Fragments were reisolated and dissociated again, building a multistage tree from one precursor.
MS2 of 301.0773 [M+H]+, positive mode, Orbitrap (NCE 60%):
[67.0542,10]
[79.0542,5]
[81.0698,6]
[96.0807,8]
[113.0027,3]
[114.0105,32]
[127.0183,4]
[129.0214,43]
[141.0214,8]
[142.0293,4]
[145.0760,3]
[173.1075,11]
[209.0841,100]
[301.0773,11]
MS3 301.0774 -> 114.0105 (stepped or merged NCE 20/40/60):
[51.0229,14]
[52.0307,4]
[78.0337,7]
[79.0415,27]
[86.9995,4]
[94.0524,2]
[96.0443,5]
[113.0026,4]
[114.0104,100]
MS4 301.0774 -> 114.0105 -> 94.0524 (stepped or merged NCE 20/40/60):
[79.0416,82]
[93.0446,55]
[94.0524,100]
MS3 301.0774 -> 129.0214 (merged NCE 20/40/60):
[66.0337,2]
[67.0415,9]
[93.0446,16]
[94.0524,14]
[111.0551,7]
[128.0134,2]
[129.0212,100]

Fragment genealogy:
C13H18ClN2O2S+ -(C8H13NO2S)-> C5H5ClN+
C13H18ClN2O2S+ -(C8H12O2S)-> C5H6ClN2+
Formula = C13H17ClN2O2S
Smiles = O=S1(=O)CCC2(CCCN(c3ccncc3Cl)C2)C1
